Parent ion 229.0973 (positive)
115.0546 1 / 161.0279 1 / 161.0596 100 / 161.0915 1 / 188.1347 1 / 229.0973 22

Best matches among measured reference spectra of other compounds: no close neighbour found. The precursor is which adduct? [M+H]+. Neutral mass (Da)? 228.0899. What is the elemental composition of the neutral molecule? C13H12N2O2. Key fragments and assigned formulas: 161.0596 C10H9O2+. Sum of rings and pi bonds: 9. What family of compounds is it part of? Cinnamic acids. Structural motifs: carboxylic acid; benzene ring; imidazole. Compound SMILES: c1cc(Cn2ccnc2)ccc1C=CC(=O)O. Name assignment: ozagrel. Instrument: Orbitrap ID-X. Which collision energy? NCE 20.
